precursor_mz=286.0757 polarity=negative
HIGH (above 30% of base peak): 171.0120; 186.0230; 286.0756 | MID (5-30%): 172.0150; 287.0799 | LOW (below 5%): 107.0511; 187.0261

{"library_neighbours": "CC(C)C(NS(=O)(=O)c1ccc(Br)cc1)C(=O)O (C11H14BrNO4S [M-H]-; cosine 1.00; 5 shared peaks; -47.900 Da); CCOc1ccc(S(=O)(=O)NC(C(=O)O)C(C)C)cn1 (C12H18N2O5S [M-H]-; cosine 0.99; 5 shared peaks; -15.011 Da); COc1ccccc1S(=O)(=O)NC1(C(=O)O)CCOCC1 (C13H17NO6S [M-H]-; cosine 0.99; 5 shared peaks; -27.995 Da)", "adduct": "[M-H]-", "neutral_mass": "287.0827", "formula": "C12H17NO5S", "fragments": "186.0230 C7H8NO3S-; 171.0120 C7H7O3S-; 107.0511 C7H7O-", "smiles": "COc1ccc(S(=O)(=O)NC(C(=O)O)C(C)C)cc1", "name": "2-(4-methoxybenzenesulfonamido)-3-methylbutanoic acid", "instrument": "Bruker timsTOF Pro 2", "collision_energy": "20 eV", "ccs": "164.9"}
